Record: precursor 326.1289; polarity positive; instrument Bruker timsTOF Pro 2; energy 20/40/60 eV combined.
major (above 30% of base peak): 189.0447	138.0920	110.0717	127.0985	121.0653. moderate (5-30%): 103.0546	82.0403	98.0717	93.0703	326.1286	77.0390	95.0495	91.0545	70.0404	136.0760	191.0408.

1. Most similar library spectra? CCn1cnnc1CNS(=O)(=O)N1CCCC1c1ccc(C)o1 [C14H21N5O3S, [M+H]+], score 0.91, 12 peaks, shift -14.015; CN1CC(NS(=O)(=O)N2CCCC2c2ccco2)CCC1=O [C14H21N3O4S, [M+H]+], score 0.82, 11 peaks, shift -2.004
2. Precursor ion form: [M+H]+
3. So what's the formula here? C13H19N5O3S
4. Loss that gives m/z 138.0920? C5H8N4O2S
5. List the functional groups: sulfonamide, pyrrolidine, furan
6. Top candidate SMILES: CCn1cnnc1CNS(=O)(=O)N1CCCC1c1ccco1
